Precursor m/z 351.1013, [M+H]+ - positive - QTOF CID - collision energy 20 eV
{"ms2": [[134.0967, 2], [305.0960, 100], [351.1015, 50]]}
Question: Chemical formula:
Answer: C16H18N2O5S
Question: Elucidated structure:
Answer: COc1ccc(S(=O)(=O)Nc2ccc(C(C)(C)C(=O)O)cc2)cn1
Question: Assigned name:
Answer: 2-[4-(6-methoxypyridine-3-sulfonamido)phenyl]-2-methylpropanoic acid
